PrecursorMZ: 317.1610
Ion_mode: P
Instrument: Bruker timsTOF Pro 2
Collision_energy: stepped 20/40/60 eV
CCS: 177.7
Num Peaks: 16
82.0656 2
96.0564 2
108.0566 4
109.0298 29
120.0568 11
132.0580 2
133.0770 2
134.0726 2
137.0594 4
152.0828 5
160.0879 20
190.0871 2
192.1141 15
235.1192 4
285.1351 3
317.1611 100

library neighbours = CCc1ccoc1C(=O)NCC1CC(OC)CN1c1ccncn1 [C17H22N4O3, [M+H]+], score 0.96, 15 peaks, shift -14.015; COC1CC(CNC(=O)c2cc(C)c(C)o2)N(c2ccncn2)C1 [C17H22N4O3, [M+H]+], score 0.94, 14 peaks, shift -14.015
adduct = [M+H]+
formula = C16H20N4O3
fragments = 192.1141 C10H14N3O+; 160.0879 C9H10N3+; 152.0828 C7H10N3O+; 120.0568 C6H6N3+; 109.0298 C6H5O2+
smiles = COC1CC(CNC(=O)c2occc2C)N(c2ccncn2)C1
